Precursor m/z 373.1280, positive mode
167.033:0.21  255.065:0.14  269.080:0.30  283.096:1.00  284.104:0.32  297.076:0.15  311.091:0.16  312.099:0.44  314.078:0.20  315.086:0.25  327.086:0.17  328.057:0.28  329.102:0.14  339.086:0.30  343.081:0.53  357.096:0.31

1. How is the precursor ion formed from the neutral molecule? [M+H]+
2. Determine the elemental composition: C20H20O7
3. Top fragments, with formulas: 343.081 C18H15O7+; 312.099 C18H16O5+; 283.096 C17H15O4+
4. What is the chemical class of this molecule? Phenylpropanoids and polyketides / Flavonoids
5. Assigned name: 5,7,3',4',5'-Pentamethoxyflavone
6. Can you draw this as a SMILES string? COc1cc(OC)c2c(=O)cc(-c3cc(OC)c(OC)c(OC)c3)oc2c1
7. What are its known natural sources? Neoraputia paraensis, Murraya paniculata, Neoraputia magnifica, among others
8. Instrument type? Orbitrap ID-X
9. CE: NCE 60%
